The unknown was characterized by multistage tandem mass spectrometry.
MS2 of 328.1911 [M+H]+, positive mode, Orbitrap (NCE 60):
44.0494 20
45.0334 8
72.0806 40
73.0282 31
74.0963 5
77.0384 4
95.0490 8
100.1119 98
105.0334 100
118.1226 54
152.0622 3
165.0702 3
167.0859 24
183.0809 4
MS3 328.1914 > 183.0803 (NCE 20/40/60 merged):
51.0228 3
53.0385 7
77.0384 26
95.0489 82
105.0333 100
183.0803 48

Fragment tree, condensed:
C20H26NO3+ -(C7H15NO2)-> C13H11O+
Q: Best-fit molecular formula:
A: C20H25NO3
Q: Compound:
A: Benactyzine
Q: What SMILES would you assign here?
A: CCN(CC)CCOC(=O)C(O)(c1ccccc1)c1ccccc1
